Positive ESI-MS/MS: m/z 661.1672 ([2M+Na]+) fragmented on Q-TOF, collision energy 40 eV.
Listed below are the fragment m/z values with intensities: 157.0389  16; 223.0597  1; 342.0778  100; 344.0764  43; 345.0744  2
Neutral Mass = 319.0888
Formula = C16H15ClFN3O
Groups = urea, benzene ring, pyridine, aryl fluoride, aryl chloride
Name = 5-chloro-7-fluoro-N-[(pyridin-2-yl)methyl]-1,2,3,4-tetrahydroisoquinoline-2-carboxamide
Smiles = n1ccccc1CNC(=O)N1CCc2c(Cl)cc(F)cc2C1
